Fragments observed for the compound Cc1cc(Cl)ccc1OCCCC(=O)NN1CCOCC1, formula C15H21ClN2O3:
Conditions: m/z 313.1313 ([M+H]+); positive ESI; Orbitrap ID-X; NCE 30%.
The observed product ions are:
{"mz_array": [56.0494, 69.0334, 86.0599, 98.0599, 103.0865, 143.0815, 155.0258, 171.1129, 193.0416, 211.0523, 313.1313],
 "intensity_array": [32, 11, 100, 3, 17, 3, 7, 50, 7, 10, 3],
 "ann": ["C3H6N+", "C4H5O+", "C4H8NO+", "C5H8NO+", "C4H11N2O+", "C6H11N2O2+", "C8H8ClO+", "C8H15N2O2+", "C11H10ClO+", "C11H12ClO2+", "C15H22ClN2O3+"]}
